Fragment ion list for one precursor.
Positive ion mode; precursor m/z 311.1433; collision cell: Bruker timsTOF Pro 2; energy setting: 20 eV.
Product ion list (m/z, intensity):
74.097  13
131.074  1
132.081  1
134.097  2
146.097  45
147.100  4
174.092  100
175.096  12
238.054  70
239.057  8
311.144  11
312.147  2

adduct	[M+H]+
formula	C15H22N2O3S
smiles	CCN(CC)S(=O)(=O)CC(=O)N1CCc2ccc(C)cc21
